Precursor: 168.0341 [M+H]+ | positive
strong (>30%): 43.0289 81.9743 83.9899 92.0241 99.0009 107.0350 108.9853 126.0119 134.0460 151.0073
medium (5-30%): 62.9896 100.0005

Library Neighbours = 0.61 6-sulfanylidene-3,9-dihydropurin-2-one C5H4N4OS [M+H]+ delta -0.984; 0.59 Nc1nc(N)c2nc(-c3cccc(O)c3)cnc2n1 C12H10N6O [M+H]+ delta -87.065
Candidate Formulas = C6H11Cl2N (-0.2 ppm), C5H5N5S (+1.5 ppm), C4H7ClFN3O (+3.9 ppm)
Formula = C5H5N5S
Neutral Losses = H3N (ammonia) to 151.0073, H2S (hydrogen sulfide) to 134.0460
Rdbe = 6
Np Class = Alkaloids > Pseudoalkaloids > Purine alkaloids
Name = 6-Thioguanine
Smiles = Sc1nc(N)nc2nc[nH]c12
Reported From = Paris polyphylla
Instrument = Orbitrap ID-X
Collision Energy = NCE 60
